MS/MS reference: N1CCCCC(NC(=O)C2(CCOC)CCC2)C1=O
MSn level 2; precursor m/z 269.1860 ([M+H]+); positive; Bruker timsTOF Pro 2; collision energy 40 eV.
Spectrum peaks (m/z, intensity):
77.040	6	C6H5+
79.056	48	C6H7+
81.071	100	C6H9+
83.086	6	C6H11+
84.082	7	C5H10N+
113.097	12	C7H13O+
126.092	8	C7H12NO+
209.130	5	C11H17N2O2+
